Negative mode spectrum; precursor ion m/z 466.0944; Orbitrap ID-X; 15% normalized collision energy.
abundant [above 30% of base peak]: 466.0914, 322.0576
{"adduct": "[M+Cl]-", "candidate_formulas": "C21H22ClN3O5 (+0.5 ppm), C20H14FN9O2 (-1.0 ppm), C22H26ClN3S2 (-1.6 ppm); 111 CHNOPSFCl formulas within 5 ppm", "formula": "C21H22ClN3O5", "smiles": "C(=O)(NCC(=O)NCCN1Cc2cc(Cl)ccc2OCC1=O)OCc1ccccc1"}
